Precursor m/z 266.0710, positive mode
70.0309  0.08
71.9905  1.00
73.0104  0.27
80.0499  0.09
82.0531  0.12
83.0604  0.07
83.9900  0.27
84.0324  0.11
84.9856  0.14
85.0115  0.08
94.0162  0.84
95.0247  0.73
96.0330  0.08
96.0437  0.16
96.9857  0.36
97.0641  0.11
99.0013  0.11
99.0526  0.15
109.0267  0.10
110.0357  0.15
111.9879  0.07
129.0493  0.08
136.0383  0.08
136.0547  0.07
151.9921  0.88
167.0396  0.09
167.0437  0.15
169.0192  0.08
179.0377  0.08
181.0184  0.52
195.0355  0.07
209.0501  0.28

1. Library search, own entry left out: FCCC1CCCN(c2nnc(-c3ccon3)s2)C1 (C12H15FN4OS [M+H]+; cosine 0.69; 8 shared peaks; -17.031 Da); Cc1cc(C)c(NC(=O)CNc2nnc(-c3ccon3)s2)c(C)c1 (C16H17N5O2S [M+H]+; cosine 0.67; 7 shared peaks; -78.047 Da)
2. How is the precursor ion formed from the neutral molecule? [M+H]+
3. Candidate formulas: C18H7N3 (-1.0 ppm), C6H14ClF2N3O4 (-1.4 ppm), C10H11N5O2S (+1.4 ppm), C7H15ClF3N3S (+3.7 ppm), C10H8FN5O3 (+9.8 ppm); 26 CHNOPSFCl formulas within 10 ppm
4. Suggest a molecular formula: C10H11N5O2S
5. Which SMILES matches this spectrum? CC1CN(c2nnc(-c3ccon3)s2)CC(=O)N1
6. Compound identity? 6-methyl-4-[5-(1,2-oxazol-3-yl)-1,3,4-thiadiazol-2-yl]piperazin-2-one
7. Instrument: Bruker timsTOF Pro 2
8. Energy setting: 60 eV
9. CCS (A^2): 157.2
